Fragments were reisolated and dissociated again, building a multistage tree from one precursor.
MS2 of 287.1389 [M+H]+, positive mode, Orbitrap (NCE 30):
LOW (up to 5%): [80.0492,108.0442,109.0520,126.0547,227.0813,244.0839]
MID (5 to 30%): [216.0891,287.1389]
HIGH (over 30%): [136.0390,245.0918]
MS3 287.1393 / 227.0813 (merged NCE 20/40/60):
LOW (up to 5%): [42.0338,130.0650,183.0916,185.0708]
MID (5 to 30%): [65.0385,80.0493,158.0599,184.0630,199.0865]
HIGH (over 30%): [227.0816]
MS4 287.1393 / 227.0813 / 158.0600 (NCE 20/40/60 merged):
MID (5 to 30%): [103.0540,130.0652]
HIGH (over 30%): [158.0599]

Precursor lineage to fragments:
C16H19N2O3+, minus C3H8O gives C13H11N2O2+, minus C3H3NO gives C10H8NO+
formula	C16H18N2O3
smiles	CC(C)Oc1ccccc1NC(=O)c1ccn(C)c(=O)c1
